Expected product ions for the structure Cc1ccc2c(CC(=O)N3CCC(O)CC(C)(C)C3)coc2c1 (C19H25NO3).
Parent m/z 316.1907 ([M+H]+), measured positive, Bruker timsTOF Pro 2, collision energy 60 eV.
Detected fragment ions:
67.054 (82), 79.054 (89), 81.070 (100), 91.054 (336), 96.081 (74), 115.055 (531), 117.070 (239), 124.112 (88), 126.128 (79), 145.065 (999)
Ion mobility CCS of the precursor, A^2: 177.3
